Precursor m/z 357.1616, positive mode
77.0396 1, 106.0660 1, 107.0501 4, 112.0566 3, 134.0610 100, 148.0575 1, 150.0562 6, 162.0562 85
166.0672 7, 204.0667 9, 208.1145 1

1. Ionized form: [M+H]+
2. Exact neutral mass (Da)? 356.1536
3. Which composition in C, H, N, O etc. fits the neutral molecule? C20H21FN2O3
4. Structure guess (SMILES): C1Oc2ccccc2N(CCC(=O)N(c2ccc(F)cc2)C(C)C)C1=O
5. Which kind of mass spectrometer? Bruker timsTOF Pro 2
6. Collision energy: 40 eV
7. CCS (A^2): 183.9
